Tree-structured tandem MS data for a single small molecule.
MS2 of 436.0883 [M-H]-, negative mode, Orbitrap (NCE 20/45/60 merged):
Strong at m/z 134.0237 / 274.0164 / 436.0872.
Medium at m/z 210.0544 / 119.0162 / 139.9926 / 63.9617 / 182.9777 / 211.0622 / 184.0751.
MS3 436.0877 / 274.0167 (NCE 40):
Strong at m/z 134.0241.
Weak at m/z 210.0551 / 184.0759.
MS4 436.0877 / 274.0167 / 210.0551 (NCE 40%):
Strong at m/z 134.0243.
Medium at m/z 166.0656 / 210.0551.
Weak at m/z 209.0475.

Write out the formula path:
C20H22NO6S2-, minus C7H14O2S gives C13H8NO4S-, minus O2S gives C13H8NO2-
1. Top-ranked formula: C20H23NO6S2
2. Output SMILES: CC(C)Oc1ccccc1NC(=O)c1ccc(S(=O)(=O)C2CCS(=O)(=O)C2)cc1
